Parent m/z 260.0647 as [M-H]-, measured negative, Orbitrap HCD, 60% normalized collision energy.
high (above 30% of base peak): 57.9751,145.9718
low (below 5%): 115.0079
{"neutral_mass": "261.0718", "candidate_formulas": "C8H15N5OS2 (+0.7 ppm), C7H17ClFN3O2S (+2.2 ppm), C6H16ClN3O6 (-3.0 ppm), C12H14ClF2NO (-4.7 ppm); 11 CHNOPSFCl formulas within 5 ppm", "formula": "C8H15N5OS2", "groups": "amide; thioether", "smiles": "CCN(CC)C(=O)CSc1n[nH]c(=S)n1N"}
